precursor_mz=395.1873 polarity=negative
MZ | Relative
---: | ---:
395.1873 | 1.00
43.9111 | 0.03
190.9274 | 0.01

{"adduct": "[M-H]-", "candidate_formulas": "C25H32S2 (+0.1 ppm), C20H24F4N4 (+2.2 ppm), C22H25FN4O2 (-4.0 ppm), C13H27F2N8O2P (-4.3 ppm); 40 CHNOPSFCl formulas within 5 ppm", "formula": "C22H25FN4O2", "rdbe": "12", "instrument": "Orbitrap ID-X", "collision_energy": "20% (normalized)"}
